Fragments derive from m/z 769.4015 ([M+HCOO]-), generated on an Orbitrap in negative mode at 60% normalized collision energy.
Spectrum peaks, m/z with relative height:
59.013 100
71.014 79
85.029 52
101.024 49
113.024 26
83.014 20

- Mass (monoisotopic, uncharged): 724.4034
- What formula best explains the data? C38H60O13
- Which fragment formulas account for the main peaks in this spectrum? 113.024 C5H5O3-, 101.024 C4H5O3-, 85.029 C4H5O2-, 83.014 C4H3O2-, 71.014 C3H3O2-, 59.013 C2H3O2-
- Can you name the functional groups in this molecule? ester; ketone; alcohol; glycoside; steroid-type tetracycle
- Structure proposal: CC(=O)OC(C)(C)CCC(=O)C(C)(O)C1C(O)CC2(C)C3CC=C4C(CC(O)C(OC5OC(CO)C(O)C(O)C5O)C4(C)C)C3(C)C(=O)CC12C
